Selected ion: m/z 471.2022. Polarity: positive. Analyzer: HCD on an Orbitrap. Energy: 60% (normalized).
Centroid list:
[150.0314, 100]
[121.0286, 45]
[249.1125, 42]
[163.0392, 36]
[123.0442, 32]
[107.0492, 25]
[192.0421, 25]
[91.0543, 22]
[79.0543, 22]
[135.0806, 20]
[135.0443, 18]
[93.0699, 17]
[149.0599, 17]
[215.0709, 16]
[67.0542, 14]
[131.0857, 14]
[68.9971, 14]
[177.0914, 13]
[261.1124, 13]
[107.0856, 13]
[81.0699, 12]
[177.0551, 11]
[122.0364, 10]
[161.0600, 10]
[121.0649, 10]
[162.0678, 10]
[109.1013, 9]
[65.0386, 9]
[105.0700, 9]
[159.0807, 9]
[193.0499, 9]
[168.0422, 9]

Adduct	[M+H]+
Formula	C26H30O8
Fragments	249.1125 C14H17O4+, 192.0421 C10H8O4+, 163.0392 C9H7O3+, 150.0314 C8H6O3+, 135.0443 C8H7O2+, 123.0442 C7H7O2+, 121.0286 C7H5O2+, 91.0543 C7H7+
Class	Isocoumarins and derivatives
Smiles	CCCCCc1cc2cc(O)cc(Oc3c(O)cc(O)c(C(=O)O)c3CCCCC)c2c(=O)o1
